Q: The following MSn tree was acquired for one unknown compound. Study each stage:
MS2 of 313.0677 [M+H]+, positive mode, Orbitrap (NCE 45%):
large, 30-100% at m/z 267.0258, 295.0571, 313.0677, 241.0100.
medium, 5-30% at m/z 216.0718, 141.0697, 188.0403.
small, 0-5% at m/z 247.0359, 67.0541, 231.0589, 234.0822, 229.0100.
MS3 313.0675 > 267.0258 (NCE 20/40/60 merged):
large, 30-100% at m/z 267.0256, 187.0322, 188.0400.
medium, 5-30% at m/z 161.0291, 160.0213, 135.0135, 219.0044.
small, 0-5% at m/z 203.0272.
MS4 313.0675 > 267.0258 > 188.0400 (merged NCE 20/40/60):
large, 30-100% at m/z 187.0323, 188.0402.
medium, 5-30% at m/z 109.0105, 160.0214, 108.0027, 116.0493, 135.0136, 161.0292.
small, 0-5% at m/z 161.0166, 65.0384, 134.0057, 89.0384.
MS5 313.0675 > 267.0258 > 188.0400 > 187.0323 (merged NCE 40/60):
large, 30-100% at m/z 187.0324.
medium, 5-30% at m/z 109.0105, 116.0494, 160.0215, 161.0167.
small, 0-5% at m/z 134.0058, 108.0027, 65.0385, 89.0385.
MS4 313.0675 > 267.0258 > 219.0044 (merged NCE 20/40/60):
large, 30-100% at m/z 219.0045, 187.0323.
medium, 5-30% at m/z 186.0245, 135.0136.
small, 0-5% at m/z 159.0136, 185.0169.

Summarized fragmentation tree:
C13H17N2O3S2+ -(C2H6O)-> C11H11N2O2S2+ -(CH3O2S)-> C10H8N2S+ -(H)-> C10H7N2S+
C13H17N2O3S2+ -(C2H6O)-> C11H11N2O2S2+ -(CH4O2)-> C10H7N2S2+
formula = C13H16N2O3S2
smiles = CS(=O)(=O)c1cccc2sc(N3CCCC(O)C3)nc12
